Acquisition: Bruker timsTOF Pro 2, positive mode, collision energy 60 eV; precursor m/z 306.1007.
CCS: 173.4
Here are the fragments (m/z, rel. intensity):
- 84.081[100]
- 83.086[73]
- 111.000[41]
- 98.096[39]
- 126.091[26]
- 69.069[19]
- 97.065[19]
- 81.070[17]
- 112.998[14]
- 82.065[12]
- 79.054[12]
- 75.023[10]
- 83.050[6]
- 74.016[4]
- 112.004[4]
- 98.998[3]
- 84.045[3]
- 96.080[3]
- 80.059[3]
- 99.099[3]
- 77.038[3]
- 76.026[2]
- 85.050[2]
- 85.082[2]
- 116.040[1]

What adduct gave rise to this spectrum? [M+H]+. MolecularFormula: C15H16ClN3O2. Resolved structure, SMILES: CC1CCN(C(=O)c2nc(-c3cccc(Cl)c3)no2)CC1.
